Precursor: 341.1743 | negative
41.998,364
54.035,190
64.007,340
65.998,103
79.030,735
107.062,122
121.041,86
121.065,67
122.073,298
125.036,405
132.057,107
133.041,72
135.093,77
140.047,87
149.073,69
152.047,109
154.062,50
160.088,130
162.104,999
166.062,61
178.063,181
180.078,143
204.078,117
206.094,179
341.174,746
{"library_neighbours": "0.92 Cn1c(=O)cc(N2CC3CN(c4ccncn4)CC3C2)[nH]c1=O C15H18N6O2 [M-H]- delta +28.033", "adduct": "[M-H]-", "neutral_mass": "342.1804", "formula": "C17H22N6O2", "precursor_ion": "C17H21N6O2-", "diagnostic_ions": "41.998 = cyanate", "rdbe": "10", "groups": "pyrrolidine; pyrimidine", "smiles": "Cc1ncnc(N2CC3CN(c4cc(=O)n(C)c(=O)[nH]4)CC3C2)c1C", "instrument": "Orbitrap ID-X", "collision_energy": "NCE 60"}
